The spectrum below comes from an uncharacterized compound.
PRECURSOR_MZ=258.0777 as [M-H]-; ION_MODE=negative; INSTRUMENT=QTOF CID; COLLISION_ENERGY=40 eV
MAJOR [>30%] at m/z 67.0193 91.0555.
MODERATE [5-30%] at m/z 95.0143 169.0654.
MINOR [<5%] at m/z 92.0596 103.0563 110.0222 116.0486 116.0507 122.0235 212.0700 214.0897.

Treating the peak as [M-H]- leaves a neutral of 258.0777 + 1.0073 = 259.0850 Da.
Formula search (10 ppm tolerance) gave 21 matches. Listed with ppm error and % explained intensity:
C14H13NO4 +2.0 ppm, 97%
C11H14FNO5 -2.4 ppm, 99%
C8H14N5O3P +6.0 ppm, 99%
C7H10FN7O3 +8.0 ppm, 99%
Tie-break: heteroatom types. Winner C14H13NO4 (+2.0 ppm, RDBE 9); runner-up C11H14FNO5 needs more element kinds.
Working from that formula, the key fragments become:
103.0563 C8H7-, loss of C6H5NO4
95.0143 C5H3O2-, loss of C9H9NO2
91.0555 C7H7-, loss of C7H5NO4
67.0193 C4H3O-, loss of C10H9NO3
Assigned: (2S)-2-[(furan-2-yl)formamido]-3-phenylpropanoic acid / C14H13NO4 / O=C(NC(Cc1ccccc1)C(=O)O)c1ccco1
